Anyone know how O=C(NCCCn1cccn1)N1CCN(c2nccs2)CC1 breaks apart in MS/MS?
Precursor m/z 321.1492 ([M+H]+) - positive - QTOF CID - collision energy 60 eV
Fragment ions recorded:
<mz>81.045 86.006 100.022 101.018 109.077 111.002 125.017 126.013 127.033 138.025 139.033 152.083 153.049 154.045 170.075 196.055</mz>
<h>64.3 4.1 23.0 4.8 100.0 7.7 5.5 3.6 79.4 3.2 3.1 4.4 17.9 7.1 11.0 8.4</h>
<ion>"C4H5N2+" "C3H4NS+" "" "C3H5N2S+" "C6H9N2+" "C4H3N2S+" "C5H5N2S+" "" "C5H7N2S+" "C6H6N2S+" "C6H7N2S+" "C7H10N3O+" "C7H9N2S+" "C6H8N3S+" "C7H12N3S+" "C8H10N3OS+"</ion>
